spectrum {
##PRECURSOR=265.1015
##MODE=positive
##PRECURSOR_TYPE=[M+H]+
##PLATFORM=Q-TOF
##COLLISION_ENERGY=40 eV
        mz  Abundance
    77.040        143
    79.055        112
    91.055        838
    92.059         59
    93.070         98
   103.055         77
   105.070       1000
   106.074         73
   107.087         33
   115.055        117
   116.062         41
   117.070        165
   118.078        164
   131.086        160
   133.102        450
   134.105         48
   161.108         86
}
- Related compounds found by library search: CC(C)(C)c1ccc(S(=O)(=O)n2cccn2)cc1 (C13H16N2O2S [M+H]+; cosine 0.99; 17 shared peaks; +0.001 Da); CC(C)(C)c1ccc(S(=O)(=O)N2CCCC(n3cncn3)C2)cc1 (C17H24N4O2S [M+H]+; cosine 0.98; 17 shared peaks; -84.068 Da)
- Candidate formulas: C11H10F2N6 (+2.7 ppm), C13H16N2O2S (+3.7 ppm), C10H14F2N2O4 (+7.8 ppm); 24 CHNOPSFCl formulas within 10 ppm
- From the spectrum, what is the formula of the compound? C13H16N2O2S
- Formula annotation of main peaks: 133.102 C10H13+; 131.086 C10H11+; 118.078 C9H10+; 117.070 C9H9+; 77.040 C6H5+
- Do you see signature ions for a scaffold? 77.040 = phenyl
- Contained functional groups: benzene ring; imidazole
- Predicted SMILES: O=S(=O)(c1ccc(C(C)(C)C)cc1)n1ccnc1
- What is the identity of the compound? 1-(4-tert-butylbenzenesulfonyl)-1H-imidazole
